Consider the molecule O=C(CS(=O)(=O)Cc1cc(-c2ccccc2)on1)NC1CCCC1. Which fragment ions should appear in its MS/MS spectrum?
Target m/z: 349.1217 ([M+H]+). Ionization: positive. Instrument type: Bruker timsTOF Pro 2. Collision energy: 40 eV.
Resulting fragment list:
S [over 30%]: [105.034 130.066 158.061 264.033]
M [5 to 30%]: [77.039 103.054 131.049 266.030]
W [up to 5%]: [69.070 80.013 91.054 144.081 172.076 174.055 176.071 200.071]
